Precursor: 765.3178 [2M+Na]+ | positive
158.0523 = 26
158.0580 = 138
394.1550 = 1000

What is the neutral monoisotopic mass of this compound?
371.1645
What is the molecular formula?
C20H22FN3O3
Write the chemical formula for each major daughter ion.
158.0580 C8H9NNaO+
Suggested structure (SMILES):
Cc1cc(C)c(CNC(=O)C2CC(=O)N(c3ccc(C)c(F)c3)C2)c(=O)[nH]1
Instrument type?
Bruker timsTOF Pro 2
CE:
60 eV
CCS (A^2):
259.2
